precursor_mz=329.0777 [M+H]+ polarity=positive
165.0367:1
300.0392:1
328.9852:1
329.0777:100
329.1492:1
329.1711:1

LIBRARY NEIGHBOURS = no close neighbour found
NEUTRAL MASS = 328.0704
FORMULA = C17H16N2OS2
SMILES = c1(NC(=O)c2cccc(SCC)c2)ccc2nc(C)sc2c1
INSTRUMENT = Orbitrap ID-X
COLLISION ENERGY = NCE 20
